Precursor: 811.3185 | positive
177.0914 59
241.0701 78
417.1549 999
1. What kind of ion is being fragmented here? [2M+Na]+
2. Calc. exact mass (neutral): 394.1641
3. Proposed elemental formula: C21H22N4O4
4. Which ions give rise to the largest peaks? 241.0701 C10H10N4NaO2+, 177.0914 C11H13O2+
5. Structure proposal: CCC(NC(=O)CCc1nc(-c2ccccn2)no1)c1ccc2c(c1)OCCO2
6. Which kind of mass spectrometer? Bruker timsTOF Pro 2
7. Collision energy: 60 eV
8. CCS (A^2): 268.7
